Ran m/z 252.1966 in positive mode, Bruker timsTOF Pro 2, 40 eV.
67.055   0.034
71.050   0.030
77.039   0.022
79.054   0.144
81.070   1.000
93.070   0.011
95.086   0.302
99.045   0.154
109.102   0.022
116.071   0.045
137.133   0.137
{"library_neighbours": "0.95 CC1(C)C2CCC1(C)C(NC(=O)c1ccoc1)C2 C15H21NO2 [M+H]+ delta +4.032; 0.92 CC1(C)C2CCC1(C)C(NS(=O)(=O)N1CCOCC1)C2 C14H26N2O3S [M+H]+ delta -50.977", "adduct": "[M+H]+", "candidate_formulas": "C8H25N7S (+0.4 ppm), C15H25NO2 (+3.2 ppm), C10H26ClN5 (+6.6 ppm), C8H22FN7O (+9.3 ppm); 5 CHNOPSFCl formulas within 10 ppm", "formula": "C15H25NO2", "rdbe": "4", "groups": "amide", "smiles": "CC1(C)C2CCC1(C)C(NC(=O)C1CCOC1)C2", "name": "N-{1,7,7-trimethylbicyclo[2.2.1]heptan-2-yl}oxolane-3-carboxamide"}
